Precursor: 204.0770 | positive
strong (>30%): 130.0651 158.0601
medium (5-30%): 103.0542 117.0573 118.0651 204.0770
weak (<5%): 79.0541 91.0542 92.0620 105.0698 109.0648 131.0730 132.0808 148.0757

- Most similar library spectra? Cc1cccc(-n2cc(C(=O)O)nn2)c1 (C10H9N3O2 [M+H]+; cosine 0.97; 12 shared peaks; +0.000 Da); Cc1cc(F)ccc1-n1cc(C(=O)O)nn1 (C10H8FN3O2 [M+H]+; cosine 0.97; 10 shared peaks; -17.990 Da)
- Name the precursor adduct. [M+H]+
- What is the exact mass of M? 203.0695
- Which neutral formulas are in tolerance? C10H9N3O2 (+1.2 ppm), C5H12F3N3S (-3.3 ppm), C7H13ClF3N (+4.2 ppm), C7H10FN3O3 (-4.4 ppm)
- Elemental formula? C10H9N3O2
- Which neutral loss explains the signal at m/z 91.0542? C3H3N3O2
- Propose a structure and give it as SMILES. Cc1ccc(-n2cc(C(=O)O)nn2)cc1
- MS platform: Orbitrap ID-X
- Collision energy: 30% (normalized)
